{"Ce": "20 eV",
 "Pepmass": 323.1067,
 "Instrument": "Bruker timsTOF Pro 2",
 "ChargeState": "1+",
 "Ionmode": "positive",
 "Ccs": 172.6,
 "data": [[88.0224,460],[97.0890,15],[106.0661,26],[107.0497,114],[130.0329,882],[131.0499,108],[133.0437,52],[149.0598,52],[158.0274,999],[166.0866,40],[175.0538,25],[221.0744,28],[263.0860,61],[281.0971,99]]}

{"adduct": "[M+H]+", "formula": "C15H18N2O4S", "smiles": "CC(=O)N1CSCC1C(=O)NC(CC(=O)O)c1ccccc1", "name": "3-[(3-acetyl-1,3-thiazolidin-4-yl)formamido]-3-phenylpropanoic acid"}
